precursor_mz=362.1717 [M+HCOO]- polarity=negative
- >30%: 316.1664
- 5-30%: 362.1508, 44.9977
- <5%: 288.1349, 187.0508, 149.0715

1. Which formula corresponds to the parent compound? C17H23N3O3
2. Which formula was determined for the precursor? C18H24N3O5-
3. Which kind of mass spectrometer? Orbitrap ID-X
4. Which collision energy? NCE 30
